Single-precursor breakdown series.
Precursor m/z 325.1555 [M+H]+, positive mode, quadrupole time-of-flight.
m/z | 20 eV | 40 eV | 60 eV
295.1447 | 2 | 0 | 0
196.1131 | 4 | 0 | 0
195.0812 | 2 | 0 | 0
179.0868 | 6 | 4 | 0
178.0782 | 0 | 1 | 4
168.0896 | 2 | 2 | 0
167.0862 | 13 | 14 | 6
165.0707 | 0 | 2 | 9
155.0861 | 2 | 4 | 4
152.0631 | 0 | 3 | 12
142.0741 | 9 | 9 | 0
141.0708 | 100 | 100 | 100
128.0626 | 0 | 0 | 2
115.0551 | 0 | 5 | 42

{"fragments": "167.0862 C13H11+, 152.0631 C12H8+, 141.0708 C11H9+", "formula": "C19H20N2O3", "smiles": "NC(=O)C1(C(=O)N2CC(OCc3cccc4ccccc34)C2)CC1"}
